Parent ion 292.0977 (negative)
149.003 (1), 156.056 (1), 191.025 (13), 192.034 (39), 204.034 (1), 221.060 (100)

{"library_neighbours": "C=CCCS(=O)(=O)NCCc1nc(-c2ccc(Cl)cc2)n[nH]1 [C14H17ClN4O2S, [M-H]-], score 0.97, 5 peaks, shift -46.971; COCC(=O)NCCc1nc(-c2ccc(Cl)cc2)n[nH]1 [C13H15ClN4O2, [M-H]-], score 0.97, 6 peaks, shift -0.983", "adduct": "[M-H]-", "candidate_formulas": "C10H17ClFN5O2 (-1.7 ppm), C13H16ClN5O (+2.2 ppm), C14H11N7O (+8.4 ppm); 34 CHNOPSFCl formulas within 10 ppm", "formula": "C13H16ClN5O", "fragments": "221.060 C10H10ClN4-, 192.034 C9H7ClN3-", "smiles": "CCNC(=O)NCCc1nc(-c2ccc(Cl)cc2)n[nH]1", "name": "1-{2-[3-(4-chlorophenyl)-1H-1,2,4-triazol-5-yl]ethyl}-3-ethylurea", "instrument": "Bruker timsTOF Pro 2", "collision_energy": "stepped 20/40/60 eV", "ccs": "172.2"}
